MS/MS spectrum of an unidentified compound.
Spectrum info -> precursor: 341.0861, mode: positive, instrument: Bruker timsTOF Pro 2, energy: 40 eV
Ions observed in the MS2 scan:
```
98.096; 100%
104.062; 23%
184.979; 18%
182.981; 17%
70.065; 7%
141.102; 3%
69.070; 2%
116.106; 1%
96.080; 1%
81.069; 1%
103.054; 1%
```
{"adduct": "[M+H]+", "formula": "C15H21BrN2O2", "groups": "alcohol, urea, benzene ring, piperidine, aryl bromide", "name": "N-[1-(4-bromophenyl)ethyl]-3-hydroxy-3-methylpiperidine-1-carboxamide", "smiles": "CC(NC(=O)N1CCCC(C)(O)C1)c1ccc(Br)cc1"}
